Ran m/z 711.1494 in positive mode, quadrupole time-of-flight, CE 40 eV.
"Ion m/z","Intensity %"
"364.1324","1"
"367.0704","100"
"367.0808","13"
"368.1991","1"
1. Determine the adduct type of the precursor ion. [2M+Na]+
2. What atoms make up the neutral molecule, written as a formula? C15H15F3N2O2S
